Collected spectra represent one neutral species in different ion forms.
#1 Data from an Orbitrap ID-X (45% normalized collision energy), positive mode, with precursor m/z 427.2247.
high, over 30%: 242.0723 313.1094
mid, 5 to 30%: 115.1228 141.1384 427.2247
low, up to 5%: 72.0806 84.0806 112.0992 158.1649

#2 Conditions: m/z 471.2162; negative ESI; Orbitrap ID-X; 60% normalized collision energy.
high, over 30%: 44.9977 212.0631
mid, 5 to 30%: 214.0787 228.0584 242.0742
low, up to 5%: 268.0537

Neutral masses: 426.2174 from 427.2247 as [M+H]+; 426.2180 from 471.2162 as [M+HCOO]-.
1. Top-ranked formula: C22H27FN6O2
2. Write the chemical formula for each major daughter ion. from the [M+H]+ precursor, 313.1094 C16H14FN4O2+, 242.0723 C13H9FN3O+, 141.1384 C8H17N2+, 115.1228 C6H15N2+, 84.0806 C5H10N+
3. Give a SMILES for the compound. CCN1CCN(CCNC(=O)Cn2c(=O)n(-c3ccc(F)cc3)c3ncccc32)CC1
4. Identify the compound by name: N-[2-(4-ETHYLPIPERAZIN-1-YL)ETHYL]-2-[3-(4-FLUOROPHENYL)-2-OXO-1H,2H,3H-IMIDAZO[4,5-B]PYRIDIN-1-YL]ACETAMIDE
